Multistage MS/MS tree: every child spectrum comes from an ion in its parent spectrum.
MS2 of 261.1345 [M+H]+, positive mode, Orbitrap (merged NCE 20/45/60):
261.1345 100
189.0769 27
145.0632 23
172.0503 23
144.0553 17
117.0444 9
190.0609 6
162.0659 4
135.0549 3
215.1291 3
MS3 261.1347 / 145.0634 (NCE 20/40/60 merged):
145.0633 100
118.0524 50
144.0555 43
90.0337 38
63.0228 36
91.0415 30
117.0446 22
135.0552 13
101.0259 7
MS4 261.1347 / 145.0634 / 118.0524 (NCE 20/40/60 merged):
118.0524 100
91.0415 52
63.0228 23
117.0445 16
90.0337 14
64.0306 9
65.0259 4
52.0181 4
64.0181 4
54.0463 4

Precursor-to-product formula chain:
C13H17N4O2+, minus C5H10NO2 gives C8H7N3+, minus CHN gives C7H6N2+
Give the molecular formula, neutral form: C13H16N4O2. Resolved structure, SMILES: c12ccc(C(=O)NC(CC)CO)cc1ncnc2N.
